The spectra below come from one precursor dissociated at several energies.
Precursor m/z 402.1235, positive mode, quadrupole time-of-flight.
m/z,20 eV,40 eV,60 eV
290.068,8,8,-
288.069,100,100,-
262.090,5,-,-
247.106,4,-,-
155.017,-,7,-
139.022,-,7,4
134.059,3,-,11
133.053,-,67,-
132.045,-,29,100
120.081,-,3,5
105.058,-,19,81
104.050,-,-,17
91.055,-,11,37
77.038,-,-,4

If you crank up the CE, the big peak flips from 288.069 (C15H14NO3S+) to 132.045 (C8H6NO+).
Identify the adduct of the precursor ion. [M+H]+. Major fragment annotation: 288.069 C15H14NO3S+; 134.059 C8H8NO+; 132.045 C8H6NO+; 105.058 C7H7N+; 104.050 C7H6N+; 91.055 C7H7+. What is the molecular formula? C18H19N5O4S. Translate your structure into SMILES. c1(CNC(=O)c2ccc(N(C)S(=O)(=O)c3ccc(C)cc3)cc2)n[nH]c(=O)[nH]1.
